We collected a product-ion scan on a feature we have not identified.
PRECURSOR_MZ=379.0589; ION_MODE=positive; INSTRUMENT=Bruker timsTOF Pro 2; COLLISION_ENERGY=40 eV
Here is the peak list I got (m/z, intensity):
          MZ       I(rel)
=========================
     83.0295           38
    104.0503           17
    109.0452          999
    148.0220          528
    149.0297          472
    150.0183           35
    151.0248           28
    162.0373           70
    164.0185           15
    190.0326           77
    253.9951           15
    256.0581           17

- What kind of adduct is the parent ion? [M+H]+
- Neutral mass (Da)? 378.0508
- Molecular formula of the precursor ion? C17H16FN2O3S2+
- Note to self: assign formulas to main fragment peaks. 190.0326 C10H8NOS+, 149.0297 C8H7NS+, 148.0220 C8H6NS+, 109.0452 C7H6F+
- Assignment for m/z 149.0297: C8H7NS+
- Name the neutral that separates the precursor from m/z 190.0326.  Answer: C7H8FNO2S
- Any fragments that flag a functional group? 109.0452 = fluorobenzyl
- Provide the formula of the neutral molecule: C17H15FN2O3S2
- DBE: 11
- Substructure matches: amide, benzene ring, thiazole, aryl fluoride
- SMILES: O=C(CS(=O)(=O)Cc1nc2ccccc2s1)NCc1ccc(F)cc1
